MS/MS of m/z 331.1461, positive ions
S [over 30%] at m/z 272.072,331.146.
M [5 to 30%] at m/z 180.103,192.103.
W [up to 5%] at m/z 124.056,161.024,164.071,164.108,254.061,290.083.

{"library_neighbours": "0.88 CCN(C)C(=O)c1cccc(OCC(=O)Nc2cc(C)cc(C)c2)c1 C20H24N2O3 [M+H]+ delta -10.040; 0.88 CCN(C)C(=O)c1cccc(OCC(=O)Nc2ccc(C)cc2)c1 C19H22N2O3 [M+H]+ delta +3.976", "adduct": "[M+H]+", "candidate_formulas": "C18H19FN2O3 (+2.6 ppm), C8H20F2N8O2S (-3.0 ppm), C16H16F2N6 (-4.9 ppm), C9H23ClN6O5 (-9.2 ppm); 61 CHNOPSFCl formulas within 10 ppm", "formula": "C18H19FN2O3", "fragments": "272.072 C15H11FNO3+", "name": "N-ethyl-3-{[(3-fluorophenyl)carbamoyl]methoxy}-N-methylbenzamide", "smiles": "CCN(C)C(=O)c1cccc(OCC(=O)Nc2cccc(F)c2)c1", "instrument": "Bruker timsTOF Pro 2", "collision_energy": "20 eV", "ccs": "176.5"}
